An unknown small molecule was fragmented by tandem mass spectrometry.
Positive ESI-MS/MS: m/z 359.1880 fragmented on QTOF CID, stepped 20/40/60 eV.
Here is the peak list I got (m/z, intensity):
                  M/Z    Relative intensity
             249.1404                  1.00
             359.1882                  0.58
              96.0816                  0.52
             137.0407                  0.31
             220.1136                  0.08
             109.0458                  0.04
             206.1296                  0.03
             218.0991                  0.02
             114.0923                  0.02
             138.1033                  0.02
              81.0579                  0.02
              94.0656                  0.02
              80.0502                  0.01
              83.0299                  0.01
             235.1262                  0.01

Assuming [M+H]+, subtracting the adduct gives 359.1880 - 1.0073 = 358.1807 Da for the neutral.
Formula: C19H23FN4O2, +0.6 ppm, RDBE 10 (one of 58 candidates at 10 ppm).
So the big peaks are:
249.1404 C14H18FN2O+, loss of C5H6N2O
220.1136 C13H15FNO+, loss of C6H9N3O
137.0407 C8H6FO+, loss of C11H18N4O
109.0458 C7H6F+, loss of C12H18N4O2; fluorobenzyl
96.0816 C6H10N+, loss of C13H14FN3O2
Proposed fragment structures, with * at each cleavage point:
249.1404 *CN1CCCC(NC(=O)c2cc(C)ccc2F)C1
220.1136 *CCCC(C*)NC(=O)c1cc(C)ccc1F
137.0407 *C(=O)c1cc(C)ccc1F
109.0458 *c1cc(C)ccc1F
Identification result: N-{1-[(5-cyclopropyl-1,2,4-oxadiazol-3-yl)methyl]piperidin-3-yl}-2-fluoro-5-methylbenzamide (C19H23FN4O2) with SMILES Cc1ccc(F)c(C(=O)NC2CCCN(Cc3noc(C4CC4)n3)C2)c1.
